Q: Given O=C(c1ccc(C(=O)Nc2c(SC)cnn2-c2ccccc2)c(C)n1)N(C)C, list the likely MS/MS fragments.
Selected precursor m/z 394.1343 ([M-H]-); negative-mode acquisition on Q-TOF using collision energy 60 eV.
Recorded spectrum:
mz[117.0463]=999 [C7H5N2-]; mz[216.0227]=206 [C10H6N3OS-]; mz[95.9780]=177; mz[215.0154]=144; mz[195.0588]=97; mz[260.0498]=64 [C12H10N3O2S-]; mz[173.0179]=59 [C9H5N2S-]; mz[161.0175]=42; mz[188.0286]=23 [C9H6N3S-]
